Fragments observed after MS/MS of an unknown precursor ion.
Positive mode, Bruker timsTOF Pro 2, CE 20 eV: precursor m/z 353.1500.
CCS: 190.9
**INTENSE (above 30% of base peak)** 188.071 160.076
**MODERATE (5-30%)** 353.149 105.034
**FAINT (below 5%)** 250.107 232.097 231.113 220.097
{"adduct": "[M+H]+", "fragments": "231.113 C13H15N2O2+; 188.071 C11H10NO2+; 160.076 C10H10NO+; 105.034 C7H5O+", "formula": "C20H20N2O4", "rdbe": "12", "groups": "amide; benzene ring", "smiles": "O=C(Nc1ccc2c(c1)OCCCO2)C1CCN1C(=O)c1ccccc1"}
